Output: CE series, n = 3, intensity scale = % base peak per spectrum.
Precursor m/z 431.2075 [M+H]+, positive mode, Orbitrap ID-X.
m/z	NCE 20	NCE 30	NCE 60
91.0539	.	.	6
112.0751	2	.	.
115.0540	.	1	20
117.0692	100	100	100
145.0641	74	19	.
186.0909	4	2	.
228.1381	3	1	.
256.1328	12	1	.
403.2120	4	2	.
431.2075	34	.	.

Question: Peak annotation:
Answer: 145.0641 C10H9O+; 117.0692 C9H9+; 115.0540 C9H7+
Question: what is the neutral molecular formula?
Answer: C25H26N4O3
Question: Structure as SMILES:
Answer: CC(=O)Nc1ccc(-c2noc(C3CCN(C(=O)C4(c5ccccc5)CC4)CC3)n2)cc1
Question: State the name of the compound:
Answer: N-(4-{5-[1-(1-PHENYLCYCLOPROPANECARBONYL)PIPERIDIN-4-YL]-1,2,4-OXADIAZOL-3-YL}PHENYL)ACETAMIDE
